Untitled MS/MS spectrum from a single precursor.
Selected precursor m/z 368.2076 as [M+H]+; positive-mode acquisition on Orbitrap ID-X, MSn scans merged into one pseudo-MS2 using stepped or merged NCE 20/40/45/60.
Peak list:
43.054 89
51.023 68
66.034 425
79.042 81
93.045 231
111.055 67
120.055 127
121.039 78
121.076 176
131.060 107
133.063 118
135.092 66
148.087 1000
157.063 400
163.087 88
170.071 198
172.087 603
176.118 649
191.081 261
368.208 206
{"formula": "C20H25N5O2", "groups": "amide, pyridine, piperidine", "smiles": "N1(c2ncccc2NC(=O)c2ccnc(NC(=O)C(C)C)c2)CCCCC1"}
